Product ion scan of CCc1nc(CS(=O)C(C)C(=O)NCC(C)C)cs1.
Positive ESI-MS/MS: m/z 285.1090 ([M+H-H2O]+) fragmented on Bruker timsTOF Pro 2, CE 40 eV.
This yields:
Masse 70.995 Int. 43 [C3H3S+]; Masse 126.038 Int. 100 [C6H8NS+]; Masse 128.032 Int. 2; Masse 128.036 Int. 3; Masse 184.026 Int. 3 [C8H10NS2+].
